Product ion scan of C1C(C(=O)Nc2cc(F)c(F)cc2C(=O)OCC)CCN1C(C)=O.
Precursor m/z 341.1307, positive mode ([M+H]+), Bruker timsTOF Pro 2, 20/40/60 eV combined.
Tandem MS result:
70.0658; 12.5 C4H8N+
98.0605; 100.0 C5H8NO+
140.0710; 15.6 C7H10NO2+
168.0257; 2.7 C8H4F2NO+
196.0575; 2.3 C10H8F2NO+
224.0522; 5.8 C11H8F2NO2+
253.0785; 5.7 C12H11F2N2O2+
295.0891; 26.4 C14H13F2N2O3+
341.1312; 23.1 C16H19F2N2O4+
CCS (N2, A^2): 185.4
